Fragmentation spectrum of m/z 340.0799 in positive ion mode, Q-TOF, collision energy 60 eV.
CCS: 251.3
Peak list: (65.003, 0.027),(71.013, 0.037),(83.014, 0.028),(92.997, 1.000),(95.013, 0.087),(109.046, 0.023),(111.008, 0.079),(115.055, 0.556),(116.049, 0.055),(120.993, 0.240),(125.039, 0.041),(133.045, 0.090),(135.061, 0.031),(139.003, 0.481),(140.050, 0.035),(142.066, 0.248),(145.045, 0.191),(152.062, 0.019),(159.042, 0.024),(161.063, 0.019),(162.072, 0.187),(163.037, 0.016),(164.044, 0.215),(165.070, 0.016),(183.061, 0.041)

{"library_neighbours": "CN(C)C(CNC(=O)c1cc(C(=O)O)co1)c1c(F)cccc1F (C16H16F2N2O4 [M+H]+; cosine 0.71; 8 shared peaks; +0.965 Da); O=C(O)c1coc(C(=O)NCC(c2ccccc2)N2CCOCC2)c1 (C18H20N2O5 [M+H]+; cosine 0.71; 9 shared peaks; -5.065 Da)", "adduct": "[M+H]+", "neutral_mass": "339.0718", "formula": "C16H12F3NO4", "precursor_ion": "C16H13F3NO4+", "fragments": "164.044 C10H6F2+; 139.003 C6H3O4+; 120.993 C6HO3+; 115.055 C9H7+; 92.997 C5HO2+", "rdbe": "10", "groups": "carboxylic acid; amide; benzene ring; furan; trifluoromethyl", "name": "5-({2-[2-(trifluoromethyl)phenyl]cyclopropyl}carbamoyl)furan-3-carboxylic acid", "smiles": "O=C(O)c1coc(C(=O)NC2CC2c2ccccc2C(F)(F)F)c1"}
